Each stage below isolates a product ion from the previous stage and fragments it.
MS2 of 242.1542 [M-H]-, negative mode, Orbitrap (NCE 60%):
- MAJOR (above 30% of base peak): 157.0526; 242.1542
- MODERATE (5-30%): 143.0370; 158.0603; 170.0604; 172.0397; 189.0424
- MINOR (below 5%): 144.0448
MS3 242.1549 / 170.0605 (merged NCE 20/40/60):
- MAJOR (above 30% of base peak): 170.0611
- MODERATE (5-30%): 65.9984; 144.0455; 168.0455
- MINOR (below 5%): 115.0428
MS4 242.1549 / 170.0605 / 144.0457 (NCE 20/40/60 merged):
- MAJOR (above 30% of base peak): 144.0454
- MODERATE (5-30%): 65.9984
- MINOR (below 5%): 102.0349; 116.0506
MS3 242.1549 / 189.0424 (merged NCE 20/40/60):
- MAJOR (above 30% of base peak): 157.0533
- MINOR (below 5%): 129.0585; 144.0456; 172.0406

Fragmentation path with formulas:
C16H20NO-, minus C5H12 gives C11H8NO-, minus C2H2 gives C9H6NO-
FORMULA: C16H21NO
CLASS: Organoheterocyclic compounds / Quinolines and derivatives
SMILES: CCCCCCCc1cc(=O)c2ccccc2[nH]1
NAME: 2-heptylquinolin-4(1H)-one
